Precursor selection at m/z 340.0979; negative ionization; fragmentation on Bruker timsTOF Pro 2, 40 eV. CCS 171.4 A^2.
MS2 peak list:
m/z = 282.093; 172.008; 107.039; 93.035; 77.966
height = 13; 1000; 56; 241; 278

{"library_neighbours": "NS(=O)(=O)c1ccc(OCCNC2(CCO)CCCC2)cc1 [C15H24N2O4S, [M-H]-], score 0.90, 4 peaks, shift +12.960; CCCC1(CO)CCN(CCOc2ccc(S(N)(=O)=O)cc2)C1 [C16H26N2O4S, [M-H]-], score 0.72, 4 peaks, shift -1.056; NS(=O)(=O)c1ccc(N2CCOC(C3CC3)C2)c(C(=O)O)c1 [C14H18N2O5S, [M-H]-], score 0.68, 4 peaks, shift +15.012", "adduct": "[M-H]-", "formula": "C14H19N3O5S", "fragments": "172.008 C6H6NO3S-, 93.035 C6H5O-, 77.966 NO2S-", "smiles": "O=S(N)(=O)c1ccc(OCC(=O)NC2CCCCNC2=O)cc1"}
